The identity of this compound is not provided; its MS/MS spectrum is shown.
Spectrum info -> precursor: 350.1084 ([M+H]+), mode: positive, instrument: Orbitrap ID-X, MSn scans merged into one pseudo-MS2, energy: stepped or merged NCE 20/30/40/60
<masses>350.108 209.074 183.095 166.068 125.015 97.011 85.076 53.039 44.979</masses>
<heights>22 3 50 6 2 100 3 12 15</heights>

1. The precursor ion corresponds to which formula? C17H21ClN3OS+
2. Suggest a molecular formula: C17H20ClN3OS
3. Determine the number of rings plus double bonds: 9
4. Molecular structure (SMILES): O=C(NCc1ccc(Cl)cc1)NC1CCN(Cc2ccsc2)C1
5. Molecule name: 1-[(4-chlorophenyl)methyl]-3-{1-[(thiophen-3-yl)methyl]pyrrolidin-3-yl}urea
